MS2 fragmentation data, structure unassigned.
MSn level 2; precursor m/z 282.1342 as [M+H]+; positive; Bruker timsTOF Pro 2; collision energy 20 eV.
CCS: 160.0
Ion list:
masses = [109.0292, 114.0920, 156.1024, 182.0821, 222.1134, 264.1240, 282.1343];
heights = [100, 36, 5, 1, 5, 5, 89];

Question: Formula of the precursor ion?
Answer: C14H20NO5+
Question: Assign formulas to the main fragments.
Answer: 264.1240 C14H18NO4+, 222.1134 C12H16NO3+, 156.1024 C8H14NO2+, 114.0920 C6H12NO+, 109.0292 C6H5O2+
Question: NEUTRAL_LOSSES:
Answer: H2O (water) to 264.1240; C2H4O2 (acetic acid) to 222.1134
Question: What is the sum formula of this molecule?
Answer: C14H19NO5
Question: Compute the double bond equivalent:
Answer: 6
Question: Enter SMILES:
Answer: o1ccc(C(=O)N(CCC(=O)O)CC2CCCO2)c1C
